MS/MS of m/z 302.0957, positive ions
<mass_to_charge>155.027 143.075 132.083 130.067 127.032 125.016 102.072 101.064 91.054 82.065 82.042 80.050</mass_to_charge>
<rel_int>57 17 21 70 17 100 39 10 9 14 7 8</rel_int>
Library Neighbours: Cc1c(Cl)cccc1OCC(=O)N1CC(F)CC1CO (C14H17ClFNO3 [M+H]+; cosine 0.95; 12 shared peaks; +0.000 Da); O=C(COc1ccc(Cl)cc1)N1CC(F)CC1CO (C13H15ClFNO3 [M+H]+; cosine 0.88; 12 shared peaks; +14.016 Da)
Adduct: [M+H]+
Formula: C14H17ClFNO3
Fragments: 143.075 C7H10FNO+, 132.083 C6H11FNO+, 130.067 C6H9FNO+, 102.072 C5H9FN+, 101.064 C5H8FN+, 91.054 C7H7+, 82.065 C5H8N+, 80.050 C5H6N+
Smiles: C(=O)(COc1ccc(Cl)cc1C)N1CC(F)CC1CO
Instrument: Bruker timsTOF Pro 2
Collision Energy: 40 eV
Ccs: 169.6
